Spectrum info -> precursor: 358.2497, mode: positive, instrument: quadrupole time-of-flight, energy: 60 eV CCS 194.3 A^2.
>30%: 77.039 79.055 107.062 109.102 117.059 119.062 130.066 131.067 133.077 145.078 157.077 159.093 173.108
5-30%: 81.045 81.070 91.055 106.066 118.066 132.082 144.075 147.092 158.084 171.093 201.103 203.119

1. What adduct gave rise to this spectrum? [M+H]+
2. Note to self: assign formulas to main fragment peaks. 159.093 C10H11N2+; 133.077 C8H9N2+; 130.066 C9H8N+; 119.062 C7H7N2+; 109.102 C8H13+
3. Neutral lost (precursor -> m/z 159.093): C11H21NO2
4. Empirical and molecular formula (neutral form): C21H31N3O2
5. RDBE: 8
6. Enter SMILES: COCCn1nccc1C12CCC(C1)C2C(=O)NCC12CCC(CC1)C2
